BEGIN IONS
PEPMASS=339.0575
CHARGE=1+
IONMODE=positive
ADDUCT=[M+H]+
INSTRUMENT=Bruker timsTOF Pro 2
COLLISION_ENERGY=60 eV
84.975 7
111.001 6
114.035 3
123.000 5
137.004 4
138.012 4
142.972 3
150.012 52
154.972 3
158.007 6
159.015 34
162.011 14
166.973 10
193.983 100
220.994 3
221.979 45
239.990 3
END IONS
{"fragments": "221.979 C10H5ClNOS+; 193.983 C9H5ClNS+; 159.015 C9H5NS+", "formula": "C15H15ClN2O3S", "smiles": "CCC(C)(NC(=O)c1csc(-c2ccccc2Cl)n1)C(=O)O"}
